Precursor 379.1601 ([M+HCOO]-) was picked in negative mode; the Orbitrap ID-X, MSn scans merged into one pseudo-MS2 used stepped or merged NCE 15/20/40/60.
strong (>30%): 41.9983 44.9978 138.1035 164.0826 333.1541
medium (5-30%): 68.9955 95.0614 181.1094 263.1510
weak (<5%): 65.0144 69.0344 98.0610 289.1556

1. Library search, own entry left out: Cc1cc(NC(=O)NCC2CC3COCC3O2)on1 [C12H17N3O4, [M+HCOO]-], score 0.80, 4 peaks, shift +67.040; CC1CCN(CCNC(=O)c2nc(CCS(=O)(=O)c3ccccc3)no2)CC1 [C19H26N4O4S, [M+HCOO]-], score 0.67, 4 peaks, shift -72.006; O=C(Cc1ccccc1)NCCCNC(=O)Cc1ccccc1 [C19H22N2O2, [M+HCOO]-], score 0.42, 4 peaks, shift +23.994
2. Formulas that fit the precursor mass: C14H21F3N4O2 (+0.7 ppm), C16H25ClF2N2O (-1.3 ppm), C11H22F4N4O3 (-2.7 ppm), C12H26N6OS2 (+2.8 ppm); 19 CHNOPSFCl formulas within 5 ppm
3. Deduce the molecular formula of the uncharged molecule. C14H21F3N4O2
4. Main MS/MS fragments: 333.1541 C14H20F3N4O2-; 263.1510 C13H19N4O2-; 181.1094 C8H13N4O-; 164.0826 C8H10N3O-; 138.1035 C7H12N3-; 95.0614 C5H7N2-; 68.9955 CF3-; 41.9983 CNO-
5. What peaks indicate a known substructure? 41.9983 = cyanate
6. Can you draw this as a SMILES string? Cc1cc(CC(C)NC(=O)N2CCC(O)(C(F)(F)F)CC2)n[nH]1
